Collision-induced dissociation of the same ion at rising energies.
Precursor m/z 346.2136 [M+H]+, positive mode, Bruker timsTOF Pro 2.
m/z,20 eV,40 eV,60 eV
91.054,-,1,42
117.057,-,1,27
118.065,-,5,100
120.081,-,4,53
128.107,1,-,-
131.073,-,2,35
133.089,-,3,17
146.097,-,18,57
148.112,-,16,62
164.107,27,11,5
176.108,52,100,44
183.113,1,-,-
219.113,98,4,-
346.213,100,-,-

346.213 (C19H28N3O3+) is most intense at low collision energy but is overtaken by 118.065 (C8H8N+) at high collision energy.
Propose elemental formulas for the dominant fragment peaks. 219.113 C12H15N2O2+, 176.108 C11H14NO+, 164.107 C10H14NO+, 148.112 C10H14N+, 146.097 C10H12N+, 133.089 C9H11N+, 131.073 C9H9N+, 120.081 C8H10N+
What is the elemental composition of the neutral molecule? C19H27N3O3
In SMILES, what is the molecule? C1CN(c2ccccc2CNC(=O)NC2CCOC2C2CC2)CCO1
